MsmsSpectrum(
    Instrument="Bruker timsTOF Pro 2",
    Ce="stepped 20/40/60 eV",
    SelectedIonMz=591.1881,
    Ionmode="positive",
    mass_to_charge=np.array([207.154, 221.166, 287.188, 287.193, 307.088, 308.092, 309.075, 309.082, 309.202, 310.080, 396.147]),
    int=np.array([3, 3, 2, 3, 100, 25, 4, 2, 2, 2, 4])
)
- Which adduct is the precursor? [2M+Na]+
- State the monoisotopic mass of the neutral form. 284.0983
- Top-ranked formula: C16H16N2OS
